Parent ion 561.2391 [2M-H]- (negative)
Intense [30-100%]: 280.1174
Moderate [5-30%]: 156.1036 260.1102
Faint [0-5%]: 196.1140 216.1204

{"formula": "C12H18F3NO3", "precursor_ion": "C24H35F6N2O6-", "fragments": "260.1102 C12H16F2NO3-, 216.1204 C11H16F2NO-, 156.1036 C8H14NO2-", "groups": "carboxylic acid; amide; trifluoromethyl", "smiles": "CC1CCC(NC(=O)CCC(F)(F)F)(C(=O)O)CC1", "instrument": "Bruker timsTOF Pro 2", "collision_energy": "40 eV", "ccs": "229.7"}
